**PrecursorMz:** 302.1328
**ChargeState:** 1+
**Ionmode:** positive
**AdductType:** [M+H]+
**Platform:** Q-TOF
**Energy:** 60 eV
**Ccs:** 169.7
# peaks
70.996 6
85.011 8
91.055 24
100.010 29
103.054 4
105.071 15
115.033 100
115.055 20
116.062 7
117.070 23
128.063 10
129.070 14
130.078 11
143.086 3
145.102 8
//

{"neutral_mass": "301.1249", "precursor_ion": "C16H20N3OS+", "fragments": "130.078 C10H10+, 129.070 C10H9+, 117.070 C9H9+, 115.055 C9H7+, 115.033 C4H7N2S+, 105.071 C8H9+, 100.010 C3H4N2S+, 91.055 C7H7+", "diagnostic_ions": "91.055 = benzyl/tropylium", "formula": "C16H19N3OS", "rdbe": "9", "groups": "amide; benzene ring", "smiles": "CCc1nnsc1C(=O)NCC1CCCc2ccccc21"}
